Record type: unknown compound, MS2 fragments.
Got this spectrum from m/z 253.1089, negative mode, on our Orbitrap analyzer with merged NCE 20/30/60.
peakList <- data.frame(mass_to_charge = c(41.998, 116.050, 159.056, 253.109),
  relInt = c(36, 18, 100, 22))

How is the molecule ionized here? [M-H]-
Assigned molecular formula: C14H14N4O
What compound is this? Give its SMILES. Cc1cc(CNC(=O)c2cc3ccccc3[nH]2)n[nH]1
